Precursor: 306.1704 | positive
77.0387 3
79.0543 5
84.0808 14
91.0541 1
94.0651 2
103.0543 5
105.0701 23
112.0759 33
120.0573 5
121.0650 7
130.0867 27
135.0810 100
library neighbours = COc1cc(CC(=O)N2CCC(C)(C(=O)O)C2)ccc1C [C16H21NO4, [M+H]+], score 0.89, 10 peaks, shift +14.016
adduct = [M+H]+
formula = C17H23NO4
precursor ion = C17H24NO4+
fragments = 135.0810 C9H11O+; 130.0867 C6H12NO2+; 112.0759 C6H10NO+; 105.0701 C8H9+; 84.0808 C5H10N+
smiles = COc1cccc(C(C)CC(=O)N2CCC(C(=O)O)CC2)c1
instrument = Bruker timsTOF Pro 2
collision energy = 40 eV
ccs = 173.8
